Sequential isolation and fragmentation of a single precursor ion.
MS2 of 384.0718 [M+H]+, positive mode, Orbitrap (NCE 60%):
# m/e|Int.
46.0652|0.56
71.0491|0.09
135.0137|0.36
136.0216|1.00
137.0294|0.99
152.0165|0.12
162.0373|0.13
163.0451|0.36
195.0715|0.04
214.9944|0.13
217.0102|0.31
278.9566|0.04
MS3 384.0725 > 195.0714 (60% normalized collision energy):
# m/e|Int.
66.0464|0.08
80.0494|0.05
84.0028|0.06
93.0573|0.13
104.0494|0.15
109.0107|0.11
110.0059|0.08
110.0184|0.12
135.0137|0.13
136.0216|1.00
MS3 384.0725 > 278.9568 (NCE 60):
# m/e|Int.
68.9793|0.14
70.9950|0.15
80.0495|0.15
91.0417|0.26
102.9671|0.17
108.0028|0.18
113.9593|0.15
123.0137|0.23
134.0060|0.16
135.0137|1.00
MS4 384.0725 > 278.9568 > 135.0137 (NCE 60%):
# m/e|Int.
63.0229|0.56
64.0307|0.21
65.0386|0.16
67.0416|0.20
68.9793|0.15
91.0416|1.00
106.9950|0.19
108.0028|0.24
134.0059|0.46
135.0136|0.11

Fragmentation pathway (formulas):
C12H22N3O5S3+ -(C5H15NO)-> C7H7N2O4S3+ -(H2NO4S2)-> C7H5NS+
What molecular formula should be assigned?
C12H21N3O5S3
Structure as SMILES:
c1(S(N)(=O)=O)cc2c(s1)S(=O)(=O)N(CCCOC)CC2NCC
Name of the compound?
Brinzolamide
